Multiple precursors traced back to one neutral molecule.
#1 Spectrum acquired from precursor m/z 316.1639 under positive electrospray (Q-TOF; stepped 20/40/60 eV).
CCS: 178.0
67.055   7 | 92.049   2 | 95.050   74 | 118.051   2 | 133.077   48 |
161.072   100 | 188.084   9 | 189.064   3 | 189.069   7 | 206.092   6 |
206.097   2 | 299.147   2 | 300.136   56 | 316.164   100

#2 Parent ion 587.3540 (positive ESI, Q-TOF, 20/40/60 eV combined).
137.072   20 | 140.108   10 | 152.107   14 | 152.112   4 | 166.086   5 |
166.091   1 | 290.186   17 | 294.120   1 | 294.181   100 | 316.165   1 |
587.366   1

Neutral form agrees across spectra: 293.1747 from 316.1639 as [M+Na]+, 293.1734 from 587.3540 as [2M+H]+.
1. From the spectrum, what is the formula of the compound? C15H23N3O3
2. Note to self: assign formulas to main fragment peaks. from the [M+Na]+ precursor, 300.136 C14H19N3NaO3+; 188.084 C10H10N3O+; 161.072 C9H9N2O+; 95.050 C6H7O+; 67.055 C5H7+
3. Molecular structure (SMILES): Cc1nn(C)c(C)c1C(=O)N1CCCC(CCC(=O)O)C1
